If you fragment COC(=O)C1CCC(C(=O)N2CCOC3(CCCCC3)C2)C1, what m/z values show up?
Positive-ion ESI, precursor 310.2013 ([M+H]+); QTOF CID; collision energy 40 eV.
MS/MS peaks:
67.055;7[C5H7+] 93.071;4[C7H9+] 95.050;27[C6H7O+] 95.086;42[C7H11+] 113.097;5[C7H13O+]
127.076;19[C7H11O2+] 138.092;10[C8H12NO+] 138.128;7[C9H16N+] 139.076;26[C8H11O2+] 155.071;10[C8H11O3+]
156.103;18[C8H14NO2+] 156.139;100[C9H18NO+] 166.087;34[C9H12NO2+] 182.118;6[C10H16NO2+] 184.098;5[C9H14NO3+]
250.181;76[C15H24NO2+] 278.176;96[C16H24NO3+]
CCS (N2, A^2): 173.3
